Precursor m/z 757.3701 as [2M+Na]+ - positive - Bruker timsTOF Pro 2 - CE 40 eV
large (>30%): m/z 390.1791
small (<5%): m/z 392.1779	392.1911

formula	C21H25N3O3
